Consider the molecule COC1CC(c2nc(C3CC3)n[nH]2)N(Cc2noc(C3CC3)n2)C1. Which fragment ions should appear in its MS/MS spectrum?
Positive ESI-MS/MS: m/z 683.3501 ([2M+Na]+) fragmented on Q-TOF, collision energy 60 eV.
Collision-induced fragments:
86.061:4 110.071:3 136.089:10 160.087:3 189.114:8 190.095:3 221.141:100
